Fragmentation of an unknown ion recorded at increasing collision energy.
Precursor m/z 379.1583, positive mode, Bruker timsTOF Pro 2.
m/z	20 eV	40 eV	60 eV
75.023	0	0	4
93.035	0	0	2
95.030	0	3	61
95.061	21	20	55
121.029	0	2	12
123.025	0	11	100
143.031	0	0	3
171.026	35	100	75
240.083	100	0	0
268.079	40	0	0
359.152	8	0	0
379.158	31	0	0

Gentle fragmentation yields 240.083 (C12H12F2NO2+) as the main ion, while stronger fragmentation makes 123.025 (C7H4FO+) the main ion.
Adduct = [M+H]+
Fragments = 268.079 C13H12F2NO3+, 240.083 C12H12F2NO2+, 171.026 C8H5F2O2+, 123.025 C7H4FO+, 121.029 C7H5O2+
Formula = C18H20F2N4O3
Smiles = C1CCN(C(=O)c2ccccc2OC(F)F)C1C(=O)NCc1ccnn1C
